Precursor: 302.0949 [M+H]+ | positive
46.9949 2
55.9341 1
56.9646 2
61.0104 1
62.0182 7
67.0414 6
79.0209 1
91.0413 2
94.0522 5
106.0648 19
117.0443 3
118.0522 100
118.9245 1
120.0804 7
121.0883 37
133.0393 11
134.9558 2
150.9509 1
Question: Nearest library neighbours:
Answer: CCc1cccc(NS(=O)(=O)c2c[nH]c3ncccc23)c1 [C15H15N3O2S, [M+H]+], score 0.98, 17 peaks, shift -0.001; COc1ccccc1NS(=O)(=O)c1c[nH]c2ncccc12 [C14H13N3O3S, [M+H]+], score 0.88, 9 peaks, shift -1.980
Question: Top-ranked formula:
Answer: C15H15N3O2S
Question: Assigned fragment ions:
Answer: 121.0883 C8H11N+, 118.0522 C7H6N2+, 106.0648 C7H8N+
Question: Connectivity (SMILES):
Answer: Cc1ccc(C)c(NS(=O)(=O)c2c[nH]c3ncccc23)c1
Question: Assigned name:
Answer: N-(2,5-dimethylphenyl)-1H-pyrrolo[2,3-b]pyridine-3-sulfonamide
Question: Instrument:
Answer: Orbitrap ID-X
Question: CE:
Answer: NCE 60%
